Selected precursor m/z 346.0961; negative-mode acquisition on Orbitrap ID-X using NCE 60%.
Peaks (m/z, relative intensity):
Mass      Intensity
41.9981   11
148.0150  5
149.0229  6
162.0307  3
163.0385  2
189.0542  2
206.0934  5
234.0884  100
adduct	[M-H]-
formula	C17H18ClN3O3
smiles	Clc1ccccc1C1NC(=O)NC2=C1C(=O)N(CC1CCCO1)C2
